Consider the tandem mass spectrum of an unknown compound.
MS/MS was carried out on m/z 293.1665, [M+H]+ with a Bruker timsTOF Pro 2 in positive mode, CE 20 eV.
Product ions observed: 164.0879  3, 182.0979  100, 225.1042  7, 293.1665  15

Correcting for [M+H]+, the parent compound comes out at 293.1665 - 1.0073 = 292.1592 Da.
Accurate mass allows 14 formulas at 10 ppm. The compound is C16H21FN2O2 (+1.8 ppm, 7 rings plus double bonds).
How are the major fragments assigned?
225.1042 C11H14FN2O2+, loss of C5H8
182.0979 C10H13FNO+, loss of C6H9NO
Which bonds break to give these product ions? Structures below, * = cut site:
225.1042 *NC(=O)N1CCOC(c2ccc(F)cc2)C1
182.0979 *N1CCOC(c2ccc(F)cc2)C1
Our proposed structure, O=C(NC1CCCC1)N1CCOC(c2ccc(F)cc2)C1, matches the formula C16H21FN2O2.
